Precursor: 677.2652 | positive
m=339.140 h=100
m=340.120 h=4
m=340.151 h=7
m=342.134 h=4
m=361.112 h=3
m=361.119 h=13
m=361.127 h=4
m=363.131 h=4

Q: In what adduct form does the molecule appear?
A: [2M+H]+
Q: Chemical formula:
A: C16H22N2O4S
Q: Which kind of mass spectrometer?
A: Bruker timsTOF Pro 2
Q: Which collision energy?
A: 20 eV
Q: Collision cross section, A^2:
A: 249.1
